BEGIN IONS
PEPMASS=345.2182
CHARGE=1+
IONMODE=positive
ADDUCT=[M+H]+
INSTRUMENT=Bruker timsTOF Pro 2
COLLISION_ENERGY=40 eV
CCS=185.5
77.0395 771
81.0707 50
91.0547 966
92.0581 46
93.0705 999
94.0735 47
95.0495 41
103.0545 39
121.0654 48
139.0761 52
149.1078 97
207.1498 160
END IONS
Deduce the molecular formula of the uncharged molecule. C20H28N2O3
Structure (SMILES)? CC1CN(c2ccccc2NC(=O)C2CC23CCOCC3)CC(C)O1
